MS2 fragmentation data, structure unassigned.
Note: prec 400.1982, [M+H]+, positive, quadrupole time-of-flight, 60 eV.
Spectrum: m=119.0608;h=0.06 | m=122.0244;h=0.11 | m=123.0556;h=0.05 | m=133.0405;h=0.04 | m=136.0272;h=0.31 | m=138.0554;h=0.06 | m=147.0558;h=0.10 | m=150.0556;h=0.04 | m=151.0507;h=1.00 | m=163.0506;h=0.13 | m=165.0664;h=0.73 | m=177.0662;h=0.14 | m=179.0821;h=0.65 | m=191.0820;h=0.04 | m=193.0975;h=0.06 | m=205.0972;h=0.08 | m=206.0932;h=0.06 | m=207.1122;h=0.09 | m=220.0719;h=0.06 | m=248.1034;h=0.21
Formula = C20H25N5O4
Name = ethyl 6-{4-[(2-methoxypyridin-3-yl)carbamoyl]-1,4-diazepan-1-yl}pyridine-3-carboxylate
Smiles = CCOC(=O)c1ccc(N2CCCN(C(=O)Nc3cccnc3OC)CC2)nc1
